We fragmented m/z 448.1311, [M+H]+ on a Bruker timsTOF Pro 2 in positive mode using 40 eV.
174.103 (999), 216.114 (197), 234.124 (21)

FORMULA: C21H23Cl2N5O2
PRECURSOR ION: C21H24Cl2N5O2+
FRAGMENTS: 216.114 C12H14N3O+, 174.103 C10H12N3+
SMILES: Cc1cc2nc(C)c(CCC(=O)N(C)CC(=O)Nc3ccc(Cl)c(Cl)c3)c(C)n2n1
